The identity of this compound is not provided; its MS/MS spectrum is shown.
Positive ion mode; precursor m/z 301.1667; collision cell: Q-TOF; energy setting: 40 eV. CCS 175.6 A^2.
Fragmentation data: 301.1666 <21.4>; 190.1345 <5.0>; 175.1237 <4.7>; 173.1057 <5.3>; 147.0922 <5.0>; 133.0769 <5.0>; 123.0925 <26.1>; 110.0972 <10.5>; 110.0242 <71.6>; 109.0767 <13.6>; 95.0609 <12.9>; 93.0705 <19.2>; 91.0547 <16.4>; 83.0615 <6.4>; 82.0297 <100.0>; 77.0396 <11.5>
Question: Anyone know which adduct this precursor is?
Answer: [M+H]+
Question: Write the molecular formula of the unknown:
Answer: C16H20N4O2
Question: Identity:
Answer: 8-(3-methyl-1,2-oxazole-5-carbonyl)-3-(1-methyl-1H-pyrazol-5-yl)-8-azabicyclo[3.2.1]octane
Question: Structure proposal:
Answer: Cc1cc(C(=O)N2C3CCC2CC(c2ccnn2C)C3)on1
